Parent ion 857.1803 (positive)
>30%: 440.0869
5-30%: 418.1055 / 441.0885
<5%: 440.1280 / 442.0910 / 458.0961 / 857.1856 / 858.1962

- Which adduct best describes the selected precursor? [2M+Na]+
- Neutral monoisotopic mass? 417.0961
- Empirical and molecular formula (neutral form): C18H11F4N7O
- Which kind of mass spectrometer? Bruker timsTOF Pro 2
- Energy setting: stepped 20/40/60 eV
- Collision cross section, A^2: 271.9
